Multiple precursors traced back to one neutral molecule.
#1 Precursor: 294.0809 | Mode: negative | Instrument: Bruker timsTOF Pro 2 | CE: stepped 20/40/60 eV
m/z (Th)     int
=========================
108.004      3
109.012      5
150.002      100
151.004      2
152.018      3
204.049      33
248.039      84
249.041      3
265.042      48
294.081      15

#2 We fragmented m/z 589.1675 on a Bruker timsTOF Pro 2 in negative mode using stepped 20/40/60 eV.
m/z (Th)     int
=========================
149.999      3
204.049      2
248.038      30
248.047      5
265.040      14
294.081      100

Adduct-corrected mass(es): 295.0882 from 294.0809 as [M-H]-; 295.0874 from 589.1675 as [2M-H]-.
Formula	C14H17NO4S
Fragments	from the [2M-H]- precursor, 294.081 C14H16NO4S-, 248.038 C12H10NO3S-
Smiles	CCS(=O)c1ccccc1C(=O)NC1CC(C(=O)O)C1
Name	(1s,3s)-3-[2-(ethanesulfinyl)benzamido]cyclobutane-1-carboxylic acid
